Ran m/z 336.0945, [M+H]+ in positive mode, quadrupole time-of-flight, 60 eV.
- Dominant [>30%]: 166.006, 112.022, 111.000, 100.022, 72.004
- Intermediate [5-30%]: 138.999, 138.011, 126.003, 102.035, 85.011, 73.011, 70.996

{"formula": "C16H18ClN3OS", "name": "4-chloro-N-[(4-methyl-1,3-thiazol-2-yl)methyl]-2-(pyrrolidine-1-carbonyl)aniline", "smiles": "c1(CNc2ccc(Cl)cc2C(=O)N2CCCC2)nc(C)cs1"}
